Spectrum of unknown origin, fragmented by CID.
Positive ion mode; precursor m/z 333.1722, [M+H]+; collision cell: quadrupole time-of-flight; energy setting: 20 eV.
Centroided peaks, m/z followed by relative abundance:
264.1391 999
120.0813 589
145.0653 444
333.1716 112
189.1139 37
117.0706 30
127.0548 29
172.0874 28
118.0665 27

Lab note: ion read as [M+H]+, so M = 333.1722 - 1.0073 = 332.1649 Da.
At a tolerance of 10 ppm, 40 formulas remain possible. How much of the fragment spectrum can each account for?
C17H21FN4O2 +0.2 ppm, 100%
C12H22ClFN8 +2.8 ppm, 96%
C20H20N4O +3.6 ppm, 100%
C10H18F2N10O +4.9 ppm, 99%
Tie-break: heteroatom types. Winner C20H20N4O (+3.6 ppm, RDBE 13); runner-up C17H21FN4O2 needs more element kinds.
Annotated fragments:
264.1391 C18H18NO+, loss of C2H3N3
189.1139 C10H13N4+, loss of C10H8O
145.0653 C10H9O+, loss of C10H12N4
120.0813 C8H10N+, loss of C12H11N3O
117.0706 C9H9+, loss of C11H12N4O
Q: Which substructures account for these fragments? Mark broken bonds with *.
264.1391 *Cc1ccccc1CNC(=O)C1CC1c1ccccc1
189.1139 *NCc1ccccc1Cn1cncn1
145.0653 *C(=O)C1CC1c1ccccc1
120.0813 *Cc1ccccc1CN*
Verdict: O=C(NCc1ccccc1Cn1cncn1)C1CC1c1ccccc1 (formula C20H20N4O).
